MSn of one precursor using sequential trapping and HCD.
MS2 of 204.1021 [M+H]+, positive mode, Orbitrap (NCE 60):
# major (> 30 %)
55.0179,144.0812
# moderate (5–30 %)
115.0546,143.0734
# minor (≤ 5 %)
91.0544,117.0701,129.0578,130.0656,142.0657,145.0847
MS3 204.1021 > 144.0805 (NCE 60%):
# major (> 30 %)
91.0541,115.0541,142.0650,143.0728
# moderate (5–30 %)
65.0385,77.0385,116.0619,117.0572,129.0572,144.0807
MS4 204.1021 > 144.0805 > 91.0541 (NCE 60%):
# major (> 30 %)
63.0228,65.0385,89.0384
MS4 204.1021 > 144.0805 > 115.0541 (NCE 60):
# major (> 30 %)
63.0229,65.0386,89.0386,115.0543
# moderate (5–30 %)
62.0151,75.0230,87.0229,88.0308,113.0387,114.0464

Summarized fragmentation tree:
C12H14NO2+ -(C2H4O2)-> C10H10N+ -(C3H3N)-> C7H7+
C12H14NO2+ -(C2H4O2)-> C10H10N+ -(CH3N)-> C9H7+
Which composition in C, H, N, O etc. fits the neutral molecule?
C12H13NO2
Suggested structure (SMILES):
Cc1cccc2[nH]cc(CCC(=O)O)c12
